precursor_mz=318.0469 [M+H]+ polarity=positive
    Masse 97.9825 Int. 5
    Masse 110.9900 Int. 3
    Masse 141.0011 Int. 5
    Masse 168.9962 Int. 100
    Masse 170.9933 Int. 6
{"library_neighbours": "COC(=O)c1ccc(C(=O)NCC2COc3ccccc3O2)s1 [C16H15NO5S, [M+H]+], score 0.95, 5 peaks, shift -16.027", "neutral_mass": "317.0392", "candidate_formulas": "C12H15NO5S2 (+1.4 ppm), C11H2F3N9 (+3.5 ppm), C8H8F5N5OS (+8.4 ppm), C9H17Cl2N3O3S (+9.0 ppm), C11H8N7O3P (-9.5 ppm); 71 CHNOPSFCl formulas within 10 ppm", "formula": "C12H15NO5S2", "fragments": "168.9962 C7H5O3S+; 141.0011 C6H5O2S+; 97.9825 C4H2OS+", "rdbe": "6", "smiles": "COC(=O)c1ccc(C(=O)N(C)C2CCS(=O)(=O)C2)s1", "instrument": "Bruker timsTOF Pro 2", "collision_energy": "20/40/60 eV combined", "ccs": "170.0"}
